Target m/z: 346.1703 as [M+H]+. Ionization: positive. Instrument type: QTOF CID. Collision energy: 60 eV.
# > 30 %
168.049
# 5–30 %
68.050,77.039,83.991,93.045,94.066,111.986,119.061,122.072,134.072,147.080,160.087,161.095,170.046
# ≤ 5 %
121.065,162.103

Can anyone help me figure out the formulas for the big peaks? 168.049 C8H10NOS+; 160.087 C9H10N3+; 134.072 C7H8N3+; 122.072 C6H8N3+; 119.061 C7H7N2+; 111.986 C4H2NOS+; 93.045 C5H5N2+; 83.991 C3H2NS+. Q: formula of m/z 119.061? C7H7N2+. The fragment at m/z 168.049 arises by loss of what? C9H14N4. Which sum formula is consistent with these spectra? C17H23N5OS. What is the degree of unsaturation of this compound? 9. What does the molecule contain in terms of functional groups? amide; thiazole. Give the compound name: 2-tert-butyl-N-[(4,5-dicyclopropyl-4H-1,2,4-triazol-3-yl)methyl]-1,3-thiazole-4-carboxamide. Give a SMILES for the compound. CC(C)(C)c1nc(C(=O)NCc2nnc(C3CC3)n2C2CC2)cs1.
